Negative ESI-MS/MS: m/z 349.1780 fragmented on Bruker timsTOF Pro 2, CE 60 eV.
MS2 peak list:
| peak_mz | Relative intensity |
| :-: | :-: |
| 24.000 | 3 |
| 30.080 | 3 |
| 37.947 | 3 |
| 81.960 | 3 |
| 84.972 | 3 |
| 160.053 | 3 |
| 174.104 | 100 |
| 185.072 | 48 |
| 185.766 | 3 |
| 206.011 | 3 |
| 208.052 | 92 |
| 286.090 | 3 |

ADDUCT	[M-H]-
NEUTRAL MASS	350.1855
CANDIDATE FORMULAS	C19H22N6O (-0.7 ppm), C18H32ClFOS (+1.8 ppm), C12H27N6O4P (+6.1 ppm); 40 CHNOPSFCl formulas within 10 ppm
FORMULA	C19H22N6O
PRECURSOR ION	C19H21N6O-
FRAGMENTS	185.072 C11H9N2O-; 174.104 C10H12N3-; 160.053 C8H6N3O-; 24.000 C2-
SMILES	CC(C)c1n[nH]c(C2CN(C(=O)c3cnccc3C#N)CC2C2CC2)n1
